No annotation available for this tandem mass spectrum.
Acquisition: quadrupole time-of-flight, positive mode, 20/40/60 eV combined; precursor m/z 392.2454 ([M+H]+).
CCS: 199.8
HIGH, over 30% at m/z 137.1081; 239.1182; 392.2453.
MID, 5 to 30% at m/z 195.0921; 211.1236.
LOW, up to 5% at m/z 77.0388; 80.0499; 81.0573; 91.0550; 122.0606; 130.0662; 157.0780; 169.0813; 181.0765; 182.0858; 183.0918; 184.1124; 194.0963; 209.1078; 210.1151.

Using [M+H]+, the arithmetic 392.2454 - 1.0073 gives 391.2381 Da for M.
The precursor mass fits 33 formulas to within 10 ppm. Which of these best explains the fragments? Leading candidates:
C15H31ClFN9 +1.6 ppm, 85%
C23H29N5O +2.3 ppm, 96%
C19H37NO5S -2.9 ppm, 54%
C18H29F4N5 +5.7 ppm, 81%
With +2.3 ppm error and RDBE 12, C23H29N5O fits the fragments better than the alternatives.
Key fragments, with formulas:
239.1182 C15H15N2O+, loss of C8H15N3
211.1236 C14H15N2+, loss of C9H15N3O
209.1078 C14H13N2+, loss of C9H17N3O
195.0921 C13H11N2+, loss of C10H19N3O
183.0918 C12H11N2+, loss of C11H19N3O
182.0858 C12H10N2+, loss of C11H20N3O
137.1081 C8H13N2+, loss of C15H17N3O
All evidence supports C23H29N5O with the connectivity Cc1nn(C)c(C)c1CCNC(=O)c1nn(-c2ccccc2)c2c1CCCCC2.
